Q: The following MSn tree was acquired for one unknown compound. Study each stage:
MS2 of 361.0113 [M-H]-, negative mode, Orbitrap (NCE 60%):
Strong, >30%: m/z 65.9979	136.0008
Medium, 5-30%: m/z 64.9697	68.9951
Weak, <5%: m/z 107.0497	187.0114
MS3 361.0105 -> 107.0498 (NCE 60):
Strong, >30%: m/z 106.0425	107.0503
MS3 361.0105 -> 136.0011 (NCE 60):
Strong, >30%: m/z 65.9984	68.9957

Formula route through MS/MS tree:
C13H8F3N2O5S- -(C9H7NO4S)-> C4HF3NO-
Best-fit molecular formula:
C13H9F3N2O5S
Structure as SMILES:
c1cc(-c2cc(C(F)(F)F)on2)oc1S(=O)(=O)NCc1ccco1
Exam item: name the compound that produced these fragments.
N-[(FURAN-2-YL)METHYL]-5-[5-(TRIFLUOROMETHYL)-1,2-OXAZOL-3-YL]FURAN-2-SULFONAMIDE
